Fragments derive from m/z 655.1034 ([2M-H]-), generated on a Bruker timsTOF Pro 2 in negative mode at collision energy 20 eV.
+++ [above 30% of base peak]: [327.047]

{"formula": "C13H16N2O4S2"}
